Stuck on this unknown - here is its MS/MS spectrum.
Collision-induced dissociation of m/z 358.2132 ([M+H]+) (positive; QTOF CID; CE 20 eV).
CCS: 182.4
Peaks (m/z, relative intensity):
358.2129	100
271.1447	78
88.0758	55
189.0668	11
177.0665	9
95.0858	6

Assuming [M+H]+, subtracting the adduct gives 358.2132 - 1.0073 = 357.2059 Da for the neutral.
formula_candidates=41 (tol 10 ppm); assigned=C20H27N3O3; error=+1.9 ppm; rdbe=9
Taking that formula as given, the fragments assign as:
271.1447 C16H19N2O2+, loss of morpholine (C4H9NO)
189.0668 C10H9N2O2+, loss of C10H19NO
177.0665 C9H9N2O2+, loss of C11H19NO
95.0858 C7H11+, loss of C13H17N3O3
88.0758 C4H10NO+, loss of C16H18N2O2
Confirmed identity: 2-(2-cyanophenoxy)-N-{[1-(morpholin-4-yl)cyclohexyl]methyl}acetamide, C20H27N3O3, N1(C2(CNC(=O)COc3ccccc3C#N)CCCCC2)CCOCC1
